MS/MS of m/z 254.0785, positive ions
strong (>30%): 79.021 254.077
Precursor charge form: [M+Na]+. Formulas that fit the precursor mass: C13H13NO3 (-1.1 ppm), C8H14ClN5O (+2.6 ppm), C6H13N7OS (-4.1 ppm), C8H13F4NO2 (+4.5 ppm); 7 CHNOPSFCl formulas within 5 ppm. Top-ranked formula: C13H13NO3. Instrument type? Orbitrap ID-X. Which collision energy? 20% (normalized).
